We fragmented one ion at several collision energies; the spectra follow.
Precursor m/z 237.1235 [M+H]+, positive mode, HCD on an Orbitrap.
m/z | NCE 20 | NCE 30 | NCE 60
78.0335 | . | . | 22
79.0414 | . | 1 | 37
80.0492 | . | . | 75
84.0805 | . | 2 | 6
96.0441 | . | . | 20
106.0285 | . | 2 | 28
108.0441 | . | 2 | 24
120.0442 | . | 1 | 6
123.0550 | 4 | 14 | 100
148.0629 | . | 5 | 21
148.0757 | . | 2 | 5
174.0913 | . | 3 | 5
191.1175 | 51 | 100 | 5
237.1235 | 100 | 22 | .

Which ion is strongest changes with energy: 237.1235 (C12H17N2O3+) at the low end, 123.0550 (C6H7N2O+) at the high end.
- Assign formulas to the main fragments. 191.1175 C11H15N2O+; 148.0629 C8H8N2O+; 123.0550 C6H7N2O+; 108.0441 C6H6NO+; 106.0285 C6H4NO+; 96.0441 C5H6NO+; 80.0492 C5H6N+; 79.0414 C5H5N+
- Formula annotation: C12H16N2O3
- Output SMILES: CC(C)C(C)(NC(=O)c1cccnc1)C(=O)O
